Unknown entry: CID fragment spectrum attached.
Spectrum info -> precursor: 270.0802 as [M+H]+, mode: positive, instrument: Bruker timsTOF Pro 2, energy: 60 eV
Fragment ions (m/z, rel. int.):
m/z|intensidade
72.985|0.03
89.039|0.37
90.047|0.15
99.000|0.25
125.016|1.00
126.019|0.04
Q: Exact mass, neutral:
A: 269.0720
Q: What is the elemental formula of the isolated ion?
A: C15H13ClN3+
Q: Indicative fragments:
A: 125.016 = chlorobenzyl
Q: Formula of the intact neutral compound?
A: C15H12ClN3
Q: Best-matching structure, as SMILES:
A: Clc1ccccc1CNc1ncnc2ccccc12
